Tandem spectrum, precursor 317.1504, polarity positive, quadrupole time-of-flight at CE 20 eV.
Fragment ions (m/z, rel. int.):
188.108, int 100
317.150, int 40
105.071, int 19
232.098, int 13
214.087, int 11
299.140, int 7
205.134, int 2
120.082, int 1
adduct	[M+H]+
formula	C17H20N2O4
name	1-[({2-[(2-oxopyrrolidin-1-yl)methyl]phenyl}methyl)carbamoyl]cyclopropane-1-carboxylic acid
smiles	O=C1CCCN1Cc1ccccc1CNC(=O)C1(C(=O)O)CC1
